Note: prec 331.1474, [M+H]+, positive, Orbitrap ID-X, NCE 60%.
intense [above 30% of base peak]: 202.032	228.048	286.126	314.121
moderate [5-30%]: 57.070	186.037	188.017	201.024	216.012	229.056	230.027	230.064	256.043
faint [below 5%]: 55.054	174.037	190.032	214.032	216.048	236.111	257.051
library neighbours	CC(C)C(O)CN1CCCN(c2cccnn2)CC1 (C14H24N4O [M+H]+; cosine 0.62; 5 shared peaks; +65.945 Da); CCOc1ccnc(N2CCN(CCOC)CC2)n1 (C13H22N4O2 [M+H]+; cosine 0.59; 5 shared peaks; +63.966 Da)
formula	C18H22N2O2S
diagnostic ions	57.070 = butyl cation
smiles	CC(C)(C)C1CCc2c(sc3c2C(=O)NC(c2ccco2)N3)C1
name	7-tert-butyl-2-(furan-2-yl)-1,2,5,6,7,8-hexahydro[1]benzothieno[2,3-d]pyrimidin-4-ol
